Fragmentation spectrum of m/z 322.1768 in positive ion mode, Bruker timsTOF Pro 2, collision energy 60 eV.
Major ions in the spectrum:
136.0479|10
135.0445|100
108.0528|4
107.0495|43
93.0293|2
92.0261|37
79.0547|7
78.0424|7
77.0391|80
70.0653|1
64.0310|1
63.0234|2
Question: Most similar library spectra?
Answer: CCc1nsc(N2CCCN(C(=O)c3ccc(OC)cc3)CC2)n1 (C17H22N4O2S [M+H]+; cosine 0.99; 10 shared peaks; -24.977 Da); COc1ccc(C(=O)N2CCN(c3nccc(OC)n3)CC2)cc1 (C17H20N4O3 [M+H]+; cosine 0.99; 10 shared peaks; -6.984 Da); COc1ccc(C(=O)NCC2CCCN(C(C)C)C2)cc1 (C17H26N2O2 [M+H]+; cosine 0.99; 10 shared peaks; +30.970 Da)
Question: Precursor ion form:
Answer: [M+H]+
Question: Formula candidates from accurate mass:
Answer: C16H23N3O4 (+2.1 ppm), C19H22F3N (-2.8 ppm), C11H23F4N3O3 (+6.1 ppm), C17H24FN3S (+6.3 ppm); 26 CHNOPSFCl formulas within 10 ppm
Question: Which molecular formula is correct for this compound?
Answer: C16H23N3O4
Question: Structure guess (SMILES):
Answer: COc1ccc(C(=O)N2CCOC(CN(C)CC(N)=O)C2)cc1
